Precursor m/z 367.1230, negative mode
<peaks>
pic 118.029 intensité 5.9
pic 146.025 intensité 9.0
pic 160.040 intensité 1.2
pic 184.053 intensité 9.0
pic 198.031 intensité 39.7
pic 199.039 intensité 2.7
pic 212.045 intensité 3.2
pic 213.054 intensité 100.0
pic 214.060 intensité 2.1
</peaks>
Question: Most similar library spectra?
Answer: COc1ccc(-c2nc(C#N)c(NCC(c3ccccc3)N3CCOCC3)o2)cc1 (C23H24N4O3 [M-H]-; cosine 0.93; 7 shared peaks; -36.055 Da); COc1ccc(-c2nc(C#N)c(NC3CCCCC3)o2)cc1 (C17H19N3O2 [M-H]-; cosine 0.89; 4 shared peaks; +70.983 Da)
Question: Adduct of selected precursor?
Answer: [M-H]-
Question: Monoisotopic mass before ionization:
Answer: 368.1307
Question: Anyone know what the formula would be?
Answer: C19H20N4O2S
Question: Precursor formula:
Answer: C19H19N4O2S-
Question: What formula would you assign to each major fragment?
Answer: 213.054 C11H7N3O2-, 198.031 C10H4N3O2-, 184.053 C10H6N3O-
Question: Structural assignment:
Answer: COc1ccc(-c2nc(C#N)c(NCC(c3cccs3)N(C)C)o2)cc1
Question: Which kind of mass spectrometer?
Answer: Bruker timsTOF Pro 2
Question: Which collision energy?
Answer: 40 eV
Question: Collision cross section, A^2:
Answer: 197.5
